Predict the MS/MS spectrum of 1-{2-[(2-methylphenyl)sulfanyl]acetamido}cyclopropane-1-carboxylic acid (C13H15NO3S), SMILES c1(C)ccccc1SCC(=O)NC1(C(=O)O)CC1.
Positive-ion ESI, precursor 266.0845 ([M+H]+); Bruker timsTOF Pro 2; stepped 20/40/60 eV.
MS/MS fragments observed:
# strong
137.0423; 102.0554; 220.0796
# medium
91.0549; 248.0750; 97.0524; 93.0696; 139.0385
# weak
77.0380; 202.0661; 97.0118
